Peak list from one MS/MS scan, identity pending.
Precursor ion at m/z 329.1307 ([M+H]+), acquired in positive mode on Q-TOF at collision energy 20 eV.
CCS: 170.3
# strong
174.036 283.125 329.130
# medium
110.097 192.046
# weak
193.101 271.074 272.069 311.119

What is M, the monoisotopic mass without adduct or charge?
328.1223
What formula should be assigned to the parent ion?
C18H18FN2O3+
Which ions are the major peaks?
283.125 C17H16FN2O+; 174.036 C10H5FNO+; 110.097 C7H12N+
Ion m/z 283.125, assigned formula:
C17H16FN2O+
Which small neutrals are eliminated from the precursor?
CH2O2 (formic acid (or H2O + CO)) to 283.125
Assigned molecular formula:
C18H17FN2O3
In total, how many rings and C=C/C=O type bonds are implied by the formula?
11
Substructures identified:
carboxylic acid; amide; benzene ring; pyridine; pyrrolidine; aryl fluoride
Which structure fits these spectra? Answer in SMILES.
O=C(O)C1C2CCCC2CN1C(=O)c1cc(F)cc2cccnc12
